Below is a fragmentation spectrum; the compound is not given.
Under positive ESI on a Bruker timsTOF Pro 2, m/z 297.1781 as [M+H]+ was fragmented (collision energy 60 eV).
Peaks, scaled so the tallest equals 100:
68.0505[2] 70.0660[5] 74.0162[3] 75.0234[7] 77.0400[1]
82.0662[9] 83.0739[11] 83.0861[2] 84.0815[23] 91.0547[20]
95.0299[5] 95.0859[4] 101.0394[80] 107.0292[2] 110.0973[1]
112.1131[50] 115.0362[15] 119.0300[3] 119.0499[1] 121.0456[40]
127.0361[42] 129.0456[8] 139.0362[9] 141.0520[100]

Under [M+H]+, neutral M equals 297.1781 - 1.0073 = 296.1708 Da.
Candidate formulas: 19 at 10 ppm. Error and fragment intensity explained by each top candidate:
C11H28N4OS2 +1.2 ppm, 55%
C16H22F2N2O +2.7 ppm, 98%
C10H24N4O6 +4.2 ppm, 55%
C16H25FN2S -4.8 ppm, 60%
C19H21FN2 +6.6 ppm, 62%
The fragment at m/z 141.0520 argues against C19H21FN2, since only C16H22F2N2O gives a fit, namely C8H7F2+.
Going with C16H22F2N2O here - most fragments fit it, +2.7 ppm off, RDBE 6.
Formulas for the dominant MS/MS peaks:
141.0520 C8H7F2+, loss of C8H16N2O
127.0361 C7H5F2+, loss of C9H18N2O
115.0362 C6H5F2+, loss of C10H18N2O
112.1131 C7H14N+, loss of C9H9F2NO
91.0547 C7H7+, loss of C9H16F2N2O; benzyl/tropylium
84.0815 C5H10N+, loss of C11H13F2NO; tetrahydropyridinium (piperidine type)
83.0739 C5H9N+, loss of C11H14F2NO
Parts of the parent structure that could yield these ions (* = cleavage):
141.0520 *CCc1cccc(F)c1F
127.0361 *Cc1cccc(F)c1F
115.0362 *c1cccc(F)c1F
83.0739 *C1CCCN(*)C1
Output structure CC(N)C1CCCN(C(=O)CCc2cccc(F)c2F)C1, formula C16H22F2N2O.
